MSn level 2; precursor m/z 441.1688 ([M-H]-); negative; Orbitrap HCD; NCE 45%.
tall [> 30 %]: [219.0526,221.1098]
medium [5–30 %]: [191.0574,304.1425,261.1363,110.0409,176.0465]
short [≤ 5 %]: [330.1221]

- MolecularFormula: C21H23FN6O4
- Moieties: amide; benzene ring; piperidine; imidazole; pyrimidine; aryl fluoride
- Structure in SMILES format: Cn1c(=O)[nH]c(=O)c2[nH]c(CCC(=O)N3CCC(C(=O)Nc4cccc(F)c4)CC3)nc21
